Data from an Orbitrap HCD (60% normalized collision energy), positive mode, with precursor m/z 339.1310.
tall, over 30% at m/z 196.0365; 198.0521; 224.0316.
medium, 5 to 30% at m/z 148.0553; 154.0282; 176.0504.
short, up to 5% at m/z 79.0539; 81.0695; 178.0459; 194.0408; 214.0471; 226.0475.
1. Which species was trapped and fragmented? [M+H]+
2. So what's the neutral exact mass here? 338.1242
3. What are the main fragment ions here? 224.0316 C11H5F3NO+; 198.0521 C10H7F3N+; 196.0365 C10H5F3N+
4. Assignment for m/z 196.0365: C10H5F3N+
5. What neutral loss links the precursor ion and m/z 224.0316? C6H13NO
6. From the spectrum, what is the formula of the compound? C17H17F3N2O2
7. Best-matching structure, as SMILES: N(CC1CCCOC1)C(=O)c1cnc2ccccc2c1C(F)(F)F
